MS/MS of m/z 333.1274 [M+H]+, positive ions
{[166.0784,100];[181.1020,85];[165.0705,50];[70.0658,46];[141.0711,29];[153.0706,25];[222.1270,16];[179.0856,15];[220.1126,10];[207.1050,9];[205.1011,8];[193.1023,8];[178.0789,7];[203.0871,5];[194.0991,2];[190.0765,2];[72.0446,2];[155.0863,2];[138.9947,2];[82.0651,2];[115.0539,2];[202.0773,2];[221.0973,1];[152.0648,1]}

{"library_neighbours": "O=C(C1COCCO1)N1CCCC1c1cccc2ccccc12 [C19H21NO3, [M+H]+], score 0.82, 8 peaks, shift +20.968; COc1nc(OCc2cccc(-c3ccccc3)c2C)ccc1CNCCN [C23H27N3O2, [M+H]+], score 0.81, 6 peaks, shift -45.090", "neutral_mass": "332.1195", "candidate_formulas": "C10H20N8OS2 (-0.1 ppm), C17H20N2O3S (+2.0 ppm), C9H16F4N6O3 (-5.7 ppm), C15H19F3N2OS (+9.3 ppm); 73 CHNOPSFCl formulas within 10 ppm", "formula": "C17H20N2O3S", "fragments": "181.1020 C14H13+, 166.0784 C13H10+, 165.0705 C13H9+", "diagnostic_ions": "70.0658 = pyrrolinium (proline/pyrrolidine immonium)", "smiles": "CNS(=O)(=O)CC(=O)N1CCCC1c1cccc2ccccc12", "instrument": "Bruker timsTOF Pro 2", "collision_energy": "40 eV", "ccs": "172.3"}
